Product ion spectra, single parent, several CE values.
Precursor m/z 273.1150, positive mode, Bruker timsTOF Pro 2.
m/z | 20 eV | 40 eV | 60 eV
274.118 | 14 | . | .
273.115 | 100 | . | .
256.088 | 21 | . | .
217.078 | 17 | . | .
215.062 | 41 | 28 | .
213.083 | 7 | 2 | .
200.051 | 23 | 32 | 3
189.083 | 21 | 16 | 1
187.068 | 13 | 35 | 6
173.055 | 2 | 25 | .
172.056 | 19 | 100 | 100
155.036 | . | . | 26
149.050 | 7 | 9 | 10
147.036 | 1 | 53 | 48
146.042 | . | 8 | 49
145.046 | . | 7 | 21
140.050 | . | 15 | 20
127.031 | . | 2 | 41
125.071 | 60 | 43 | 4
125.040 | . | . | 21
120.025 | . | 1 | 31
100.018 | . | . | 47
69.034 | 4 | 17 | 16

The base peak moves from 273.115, C14H14FN4O+, at the lowest energy to 172.056, C11H7FN+, at the highest.
Q: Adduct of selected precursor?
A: [M+H]+
Q: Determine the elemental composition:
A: C14H13FN4O
Q: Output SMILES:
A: Cc1noc(C2CCN(c3cccc(F)c3C#N)C2)n1
